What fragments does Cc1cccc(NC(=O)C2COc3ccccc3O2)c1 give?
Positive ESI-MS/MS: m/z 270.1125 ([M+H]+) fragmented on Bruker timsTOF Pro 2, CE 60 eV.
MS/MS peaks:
{"masses": [65.039, 77.039, 79.054, 81.034, 91.054, 93.058, 106.066, 107.049, 108.081, 109.029, 115.055, 117.058, 118.065, 120.081, 132.082, 135.044, 144.082],
 "heights": [10, 57, 16, 33, 69, 100, 8, 9, 55, 11, 7, 7, 5, 10, 4, 11, 4]}
CCS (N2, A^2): 160.7
